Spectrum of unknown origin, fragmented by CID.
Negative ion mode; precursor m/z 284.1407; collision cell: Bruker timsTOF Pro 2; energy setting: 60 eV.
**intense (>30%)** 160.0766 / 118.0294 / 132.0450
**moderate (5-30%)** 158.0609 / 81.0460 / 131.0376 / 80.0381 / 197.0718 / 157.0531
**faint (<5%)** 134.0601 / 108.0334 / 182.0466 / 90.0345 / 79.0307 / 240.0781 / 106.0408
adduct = [M-H]-
neutral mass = 285.1477
formula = C16H19N3O2
rdbe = 9
groups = amide; methoxy; benzene ring; pyrrolidine; imidazole
smiles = COc1ccc(C2CCCN2C(=O)c2nc[nH]c2C)cc1
name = 4-[2-(4-methoxyphenyl)pyrrolidine-1-carbonyl]-5-methyl-1H-imidazole
